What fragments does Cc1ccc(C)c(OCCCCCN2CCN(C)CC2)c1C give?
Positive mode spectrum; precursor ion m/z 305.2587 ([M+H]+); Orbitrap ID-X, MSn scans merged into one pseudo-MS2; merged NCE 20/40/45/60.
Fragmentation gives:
42.0338  115 (C2H4N+) | 58.0649  68 (C3H8N+) | 70.0649  320 (C4H8N+) | 112.1119  188 (C7H14N+) | 113.1070  342 (C6H13N2+) | 149.0959  66 (C10H13O+) | 169.1698  255 (C10H21N2+) | 305.2587  999 (C19H33N2O+)
